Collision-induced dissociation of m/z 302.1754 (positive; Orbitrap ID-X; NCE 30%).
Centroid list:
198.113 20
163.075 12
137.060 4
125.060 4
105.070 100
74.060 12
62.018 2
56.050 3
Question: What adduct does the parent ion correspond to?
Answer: [M+H]+
Question: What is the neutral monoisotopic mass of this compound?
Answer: 301.1678
Question: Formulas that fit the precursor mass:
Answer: C9H25FN5O3P (+0.7 ppm), C18H23NO3 (+1.1 ppm), C11H23N7OS (-1.2 ppm), C13H24ClN5O (+3.9 ppm); 11 CHNOPSFCl formulas within 5 ppm
Question: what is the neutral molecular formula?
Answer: C18H23NO3
Question: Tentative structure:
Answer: COc1cccc(OCC(O)CNC(C)c2ccccc2)c1
